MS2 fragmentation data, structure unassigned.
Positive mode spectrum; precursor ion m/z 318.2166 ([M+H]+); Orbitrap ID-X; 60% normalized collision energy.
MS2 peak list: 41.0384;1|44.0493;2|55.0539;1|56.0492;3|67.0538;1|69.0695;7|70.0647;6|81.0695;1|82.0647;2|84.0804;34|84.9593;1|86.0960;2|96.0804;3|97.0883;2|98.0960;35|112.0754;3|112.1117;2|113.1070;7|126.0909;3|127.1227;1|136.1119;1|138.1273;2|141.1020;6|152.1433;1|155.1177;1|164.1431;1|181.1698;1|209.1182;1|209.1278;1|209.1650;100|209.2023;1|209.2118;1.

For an [M+H]+ ion, the uncharged species has mass 318.2166 - 1.0073 = 317.2093 Da.
Neutral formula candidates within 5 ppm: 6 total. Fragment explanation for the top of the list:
C13H28ClN7 -0.5 ppm, 50%
C11H24FN9O +1.7 ppm, 55%
C18H27N3O2 -3.2 ppm, 55%
Tie-break: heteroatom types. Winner C18H27N3O2 (-3.2 ppm, RDBE 7); runner-up C11H24FN9O needs more element kinds.
Interpreting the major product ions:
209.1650 C12H21N2O+, loss of C6H7NO
113.1070 C6H13N2+, loss of C12H15NO2
98.0960 C6H12N+, loss of C12H16N2O2
84.0804 C5H10N+, loss of C13H18N2O2; tetrahydropyridinium (piperidine type)
69.0695 C5H9+, loss of C13H19N3O2
Substructure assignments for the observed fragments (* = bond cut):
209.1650 *CC1CCN(C2CCCCNC2=O)CC1
98.0960 *CC1CCN(*)CC1
84.0804 *C1CCN(*)CC1
Confirmed: Cc1cccnc1OCC1CCN(C2CCCCNC2=O)CC1 (C18H27N3O2).
